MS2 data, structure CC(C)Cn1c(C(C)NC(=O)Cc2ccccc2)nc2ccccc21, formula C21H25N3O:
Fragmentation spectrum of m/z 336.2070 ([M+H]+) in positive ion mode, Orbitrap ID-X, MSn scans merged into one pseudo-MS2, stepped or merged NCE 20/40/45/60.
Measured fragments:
+++, 30-100%	65.0385	92.0494	145.0759 [C9H9N2+]	159.0916 [C10H11N2+]	201.1385 [C13H17N2+]
++, 5-30%	91.0541 [C7H7+]	119.0603 [C7H7N2+]	144.0681 [C9H8N2+]	146.0963 [C10H12N+]	336.2074 [C21H26N3O+]
+, 0-5%	55.0542 [C4H7+]	57.0698 [C4H9+]	89.0385 [C7H5+]	90.0463 [C7H6+]	117.0572 [C8H7N+]	118.0650 [C8H8N+]	130.0651 [C9H8N+]	131.0729 [C9H9N+]	143.0603 [C9H7N2+]	158.0838 [C10H10N2+]
